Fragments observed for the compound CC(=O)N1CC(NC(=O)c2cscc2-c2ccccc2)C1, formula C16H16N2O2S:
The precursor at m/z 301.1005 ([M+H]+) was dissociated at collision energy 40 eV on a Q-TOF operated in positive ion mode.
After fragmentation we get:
115.055/25; 116.071/2; 159.028/32 "C10H7S+"; 171.027/3 "C11H7S+"; 185.043/2; 186.038/23 "C11H8NS+"; 187.023/100 "C11H7OS+"; 212.054/7 "C13H10NS+"; 260.075/2
